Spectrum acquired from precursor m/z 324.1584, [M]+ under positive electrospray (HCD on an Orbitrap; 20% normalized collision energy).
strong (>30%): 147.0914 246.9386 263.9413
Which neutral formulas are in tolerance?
C18H20N4O2 (+1.0 ppm), C15H24ClF3N2 (+2.9 ppm), C16H25N2O3P (-4.1 ppm), C17H25ClN2O2 (-4.6 ppm); 16 CHNOPSFCl formulas within 5 ppm
Molecular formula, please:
C18H20N4O2
Formula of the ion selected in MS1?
C18H20N4O2+
